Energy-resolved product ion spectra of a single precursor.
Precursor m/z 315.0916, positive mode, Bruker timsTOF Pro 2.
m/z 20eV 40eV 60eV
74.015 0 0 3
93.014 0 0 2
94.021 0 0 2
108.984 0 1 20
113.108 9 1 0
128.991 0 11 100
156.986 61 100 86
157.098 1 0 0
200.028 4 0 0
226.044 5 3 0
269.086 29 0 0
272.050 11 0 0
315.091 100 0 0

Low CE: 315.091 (C14H17ClFN2O3+) most intense. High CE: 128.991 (C6H3ClF+) most intense.
1. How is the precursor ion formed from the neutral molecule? [M+H]+
2. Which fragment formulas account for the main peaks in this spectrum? 272.050 C12H12ClFNO3+, 269.086 C13H15ClFN2O+, 156.986 C7H3ClFO+, 128.991 C6H3ClF+, 108.984 C6H2Cl+
3. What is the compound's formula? C14H16ClFN2O3
4. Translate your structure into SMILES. c1cc(C(=O)N2CCN(C(C)C(=O)O)CC2)c(Cl)cc1F
